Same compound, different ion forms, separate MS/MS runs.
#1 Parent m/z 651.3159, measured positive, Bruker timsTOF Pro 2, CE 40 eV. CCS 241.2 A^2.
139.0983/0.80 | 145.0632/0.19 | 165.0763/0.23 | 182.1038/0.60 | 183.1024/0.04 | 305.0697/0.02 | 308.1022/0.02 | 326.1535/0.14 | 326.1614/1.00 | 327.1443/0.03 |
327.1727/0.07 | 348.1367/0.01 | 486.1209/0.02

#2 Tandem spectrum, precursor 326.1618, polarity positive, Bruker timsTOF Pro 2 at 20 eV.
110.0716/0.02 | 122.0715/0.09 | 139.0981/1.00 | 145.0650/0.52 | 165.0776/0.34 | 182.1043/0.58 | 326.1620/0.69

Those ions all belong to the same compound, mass 325.1543 from 651.3159 as [2M+H]+; 325.1545 from 326.1618 as [M+H]+.
- Formula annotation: C17H19N5O2
- Assigned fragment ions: from the [M+H]+ precursor, 182.1043 C7H12N5O+, 165.0776 C7H9N4O+, 145.0650 C10H9O+, 139.0981 C6H11N4+, 122.0715 C6H8N3+
- What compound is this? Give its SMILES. n1nc2n(c1CNC(=O)NC(C)c1cc3ccccc3o1)CCC2
- What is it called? 1-[1-(1-benzofuran-2-yl)ethyl]-3-({5H,6H,7H-pyrrolo[2,1-c][1,2,4]triazol-3-yl}methyl)urea
